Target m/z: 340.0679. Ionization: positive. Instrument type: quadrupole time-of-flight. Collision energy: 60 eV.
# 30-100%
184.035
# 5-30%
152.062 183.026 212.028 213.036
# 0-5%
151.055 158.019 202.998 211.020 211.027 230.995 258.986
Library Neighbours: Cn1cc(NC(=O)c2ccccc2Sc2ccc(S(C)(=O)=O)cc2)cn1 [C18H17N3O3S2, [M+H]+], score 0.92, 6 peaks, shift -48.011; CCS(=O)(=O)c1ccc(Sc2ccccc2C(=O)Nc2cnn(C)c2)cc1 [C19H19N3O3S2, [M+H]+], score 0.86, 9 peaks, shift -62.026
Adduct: [M+NH4]+
Candidate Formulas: C8H11F4N2O5P (-0.3 ppm), C15H14O4S2 (+2.2 ppm), C7H10F4N4O4S (-5.6 ppm), C9H19ClO6S2 (+9.1 ppm); 102 CHNOPSFCl formulas within 10 ppm
Formula: C15H14O4S2
Smiles: O=C(O)c1ccccc1Sc1ccc(S(=O)(=O)CC)cc1
